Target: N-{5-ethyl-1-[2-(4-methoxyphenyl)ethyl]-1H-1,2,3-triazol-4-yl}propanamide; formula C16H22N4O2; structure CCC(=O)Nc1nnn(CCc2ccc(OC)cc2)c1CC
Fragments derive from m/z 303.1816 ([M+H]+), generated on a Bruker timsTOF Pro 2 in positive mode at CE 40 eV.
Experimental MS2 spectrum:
strong (>30%): 105.0706 [C8H9+] 135.0810 [C9H11O+]
medium (5-30%): 77.0395 [C6H5+] 79.0552 [C6H7+] 103.0550 [C8H7+] 120.0576 [C6H6N3+]
weak (<5%): 91.0551 [C7H7+]
Ion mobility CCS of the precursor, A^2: 172.1
